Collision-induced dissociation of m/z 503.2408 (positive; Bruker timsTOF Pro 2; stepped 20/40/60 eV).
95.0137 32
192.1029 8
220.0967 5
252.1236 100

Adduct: [2M+H]+
Formula: C13H17NO4
Fragments: 252.1236 C13H18NO4+, 220.0967 C12H14NO3+, 192.1029 C11H14NO2+, 95.0137 C5H3O2+
Smiles: COC(=O)C1CCN(C(=O)c2ccoc2)CC1C
